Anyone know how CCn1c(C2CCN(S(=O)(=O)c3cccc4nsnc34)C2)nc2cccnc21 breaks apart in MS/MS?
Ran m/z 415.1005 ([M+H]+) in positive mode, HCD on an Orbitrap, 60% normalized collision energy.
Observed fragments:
120.0554 15 C6H6N3+
135.0009 9 C6H3N2S+
146.0711 37 C8H8N3+
148.0867 21 C8H10N3+
160.0868 18 C9H10N3+
172.0869 52 C10H10N3+
173.0947 10 C10H11N3+
174.1025 100 C10H12N3+
